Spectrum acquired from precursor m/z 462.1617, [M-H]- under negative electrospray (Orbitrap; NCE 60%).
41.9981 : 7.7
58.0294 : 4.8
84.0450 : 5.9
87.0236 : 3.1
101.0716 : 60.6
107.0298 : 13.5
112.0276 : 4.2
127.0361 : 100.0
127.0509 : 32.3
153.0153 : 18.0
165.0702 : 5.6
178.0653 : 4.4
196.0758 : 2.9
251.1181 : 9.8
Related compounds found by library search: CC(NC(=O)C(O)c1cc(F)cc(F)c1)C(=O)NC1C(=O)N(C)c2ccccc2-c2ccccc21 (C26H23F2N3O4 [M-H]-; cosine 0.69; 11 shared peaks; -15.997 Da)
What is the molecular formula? C26H23F2N3O3
Fingerprint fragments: 41.9981 = cyanate
Superclass/class: Amino acids, peptides, and analogues
Any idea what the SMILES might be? CC(NC(=O)Cc1cc(F)cc(F)c1)C(=O)NC1C(=O)N(C)c2ccccc2-c2ccccc21
